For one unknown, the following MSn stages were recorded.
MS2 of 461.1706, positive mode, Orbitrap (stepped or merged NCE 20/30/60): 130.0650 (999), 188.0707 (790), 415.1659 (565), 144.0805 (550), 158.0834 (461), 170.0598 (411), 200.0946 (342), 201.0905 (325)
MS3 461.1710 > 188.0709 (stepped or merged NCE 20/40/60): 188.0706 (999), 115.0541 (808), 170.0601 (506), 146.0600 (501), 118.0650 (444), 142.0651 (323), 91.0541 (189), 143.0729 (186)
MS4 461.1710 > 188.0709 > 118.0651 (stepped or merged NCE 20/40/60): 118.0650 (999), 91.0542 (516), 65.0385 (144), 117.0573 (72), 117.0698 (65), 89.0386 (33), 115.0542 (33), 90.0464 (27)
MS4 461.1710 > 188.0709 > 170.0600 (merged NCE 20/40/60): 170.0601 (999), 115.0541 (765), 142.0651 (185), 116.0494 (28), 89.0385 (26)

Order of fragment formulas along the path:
C26H25N2O6+ -(C15H15NO4)-> C11H10NO2+ -(C3H2O2)-> C8H8N+
C26H25N2O6+ -(C15H15NO4)-> C11H10NO2+ -(H2O)-> C11H8NO+
1. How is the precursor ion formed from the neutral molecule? [M+H]+
2. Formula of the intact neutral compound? C26H24N2O6
3. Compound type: Organic acids and derivatives > Carboxylic acids and derivatives
4. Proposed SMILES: Cc1c(OCC(=O)NC(Cc2c[nH]c3ccccc23)C(=O)O)ccc2c3c(c(=O)oc12)CCC3
5. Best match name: EiM07-17170
